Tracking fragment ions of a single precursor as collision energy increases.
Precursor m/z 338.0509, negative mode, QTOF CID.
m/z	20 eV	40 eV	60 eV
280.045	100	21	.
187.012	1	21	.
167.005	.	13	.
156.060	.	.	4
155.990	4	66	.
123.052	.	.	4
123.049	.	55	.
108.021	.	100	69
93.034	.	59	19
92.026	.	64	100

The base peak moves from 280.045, C13H11FNO3S-, at the lowest energy to 92.026, C6H4O-, at the highest.
adduct	[M-H]-
fragments	280.045 C13H11FNO3S-, 187.012 C7H6FNO2S-, 167.005 C7H5NO2S-, 93.034 C6H5O-, 92.026 C6H4O-
formula	C15H14FNO5S
smiles	Cc1ccc(F)c(NS(=O)(=O)c2ccc(OCC(=O)O)cc2)c1
name	2-{4-[(2-fluoro-5-methylphenyl)sulfamoyl]phenoxy}acetic acid
